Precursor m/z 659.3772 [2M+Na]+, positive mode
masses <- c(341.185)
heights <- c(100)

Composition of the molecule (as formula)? C18H26N2O3. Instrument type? Bruker timsTOF Pro 2. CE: 60 eV. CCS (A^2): 253.3.
